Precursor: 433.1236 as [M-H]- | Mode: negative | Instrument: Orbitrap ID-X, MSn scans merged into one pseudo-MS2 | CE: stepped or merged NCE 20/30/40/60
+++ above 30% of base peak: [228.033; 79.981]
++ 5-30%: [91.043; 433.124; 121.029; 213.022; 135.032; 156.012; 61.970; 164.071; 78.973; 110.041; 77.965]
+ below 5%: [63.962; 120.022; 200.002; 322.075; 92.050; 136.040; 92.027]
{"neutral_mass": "434.1312", "formula": "C21H23FN2O5S", "fragments": "228.033 C9H10NO4S-; 213.022 C9H9O4S-; 121.029 C7H5O2-; 91.043 C6H5N-; 79.981 H2NO2S-", "smiles": "Fc1ccc(NC(=O)C2CCN(S(=O)(=O)c3cccc(C(=O)OCC)c3)CC2)cc1"}
